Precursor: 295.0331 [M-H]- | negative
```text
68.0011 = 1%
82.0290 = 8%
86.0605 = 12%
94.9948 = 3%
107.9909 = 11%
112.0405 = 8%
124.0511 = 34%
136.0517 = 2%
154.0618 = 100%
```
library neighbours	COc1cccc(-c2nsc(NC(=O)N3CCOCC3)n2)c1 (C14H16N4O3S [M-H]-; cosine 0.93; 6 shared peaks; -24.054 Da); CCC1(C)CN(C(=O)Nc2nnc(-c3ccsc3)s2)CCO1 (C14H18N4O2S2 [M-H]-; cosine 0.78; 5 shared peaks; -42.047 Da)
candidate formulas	C11H12N4O2S2 (+0.7 ppm), C8H13FN4O3S2 (-3.2 ppm), C15H11ClF2O2 (-4.0 ppm), C10H9ClN6O3 (-7.1 ppm), C7H14F2O8S (+8.9 ppm); 68 CHNOPSFCl formulas within 10 ppm
formula	C11H12N4O2S2
precursor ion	C11H11N4O2S2-
name	N-[5-(thiophen-3-yl)-1,3,4-thiadiazol-2-yl]morpholine-4-carboxamide
smiles	O=C(Nc1nnc(-c2ccsc2)s1)N1CCOCC1
instrument	Bruker timsTOF Pro 2
collision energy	60 eV
ccs	169.3
